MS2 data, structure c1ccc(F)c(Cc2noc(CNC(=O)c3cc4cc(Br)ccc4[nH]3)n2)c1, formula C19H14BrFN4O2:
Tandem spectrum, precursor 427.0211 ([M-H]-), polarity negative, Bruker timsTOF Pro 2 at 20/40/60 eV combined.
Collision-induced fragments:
| m/z | rel. int. |
|---|---|
| 78.9191 | 13 |
| 169.0411 | 8 |
| 192.9534 | 5 |
| 193.9617 | 22 |
| 218.9564 | 7 |
| 221.9565 | 4 |
| 236.9673 | 10 |
| 248.9678 | 100 |
| 291.9731 | 6 |
| 427.0211 | 89 |
